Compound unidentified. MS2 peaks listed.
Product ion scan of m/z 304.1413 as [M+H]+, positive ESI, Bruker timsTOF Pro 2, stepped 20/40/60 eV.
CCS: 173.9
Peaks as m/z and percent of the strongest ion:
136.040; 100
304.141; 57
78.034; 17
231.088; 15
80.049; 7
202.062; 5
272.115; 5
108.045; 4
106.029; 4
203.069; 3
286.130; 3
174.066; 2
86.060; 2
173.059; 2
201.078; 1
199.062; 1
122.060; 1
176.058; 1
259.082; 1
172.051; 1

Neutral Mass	303.1331
Precursor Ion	C14H18N5O3+
Formula	C14H17N5O3
Rdbe	9
Smiles	COc1ncccc1C(=O)Nc1cnn(CC(=O)N(C)C)c1
